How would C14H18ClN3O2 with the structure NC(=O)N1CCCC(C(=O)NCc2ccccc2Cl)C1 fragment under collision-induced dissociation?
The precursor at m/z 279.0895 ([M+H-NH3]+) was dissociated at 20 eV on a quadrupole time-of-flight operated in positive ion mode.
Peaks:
* 84.0808		0.229 [C5H10N+]
* 112.0762		0.079 [C6H10NO+]
* 125.0159		1.000 [C7H6Cl+]
* 251.0929		0.036
* 279.0904		0.089 [C14H16ClN2O2+]
CCS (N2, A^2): 155.9
